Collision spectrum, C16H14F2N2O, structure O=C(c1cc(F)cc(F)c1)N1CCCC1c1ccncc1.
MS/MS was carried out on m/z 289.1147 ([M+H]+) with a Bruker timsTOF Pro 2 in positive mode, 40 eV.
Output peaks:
idx | m/z | RelativeIntensity | assignment
1 | 141.015 | 100 | C7H3F2O+
2 | 80.050 | 63 | C5H6N+
3 | 113.020 | 16 | C6H3F2+
4 | 261.084 | 14 | C14H11F2N2O+
5 | 94.065 | 14 | C6H8N+
6 | 148.099 | 9 | C9H12N2+
7 | 289.116 | 8 | C16H15F2N2O+
8 | 147.092 | 6 | C9H11N2+
